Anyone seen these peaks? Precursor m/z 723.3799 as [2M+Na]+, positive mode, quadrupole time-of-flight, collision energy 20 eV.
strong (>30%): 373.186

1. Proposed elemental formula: C17H26N4O4
